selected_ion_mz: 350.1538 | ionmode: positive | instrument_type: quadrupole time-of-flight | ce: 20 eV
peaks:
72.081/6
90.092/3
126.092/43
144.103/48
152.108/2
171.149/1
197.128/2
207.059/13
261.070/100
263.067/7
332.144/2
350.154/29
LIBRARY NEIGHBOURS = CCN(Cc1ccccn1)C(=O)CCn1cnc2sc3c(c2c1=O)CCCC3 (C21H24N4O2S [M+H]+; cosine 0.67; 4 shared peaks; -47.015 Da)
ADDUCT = [M+H]+
FORMULA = C17H23N3O3S
FRAGMENTS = 261.070 C13H13N2O2S+; 207.059 C10H11N2OS+; 144.103 C7H14NO2+; 126.092 C7H12NO+; 72.081 C4H10N+
GROUPS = amide, alcohol, thiophene, pyrimidine
SMILES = CC(CO)N(C)C(=O)CCn1cnc2sc3c(c2c1=O)CCCC3
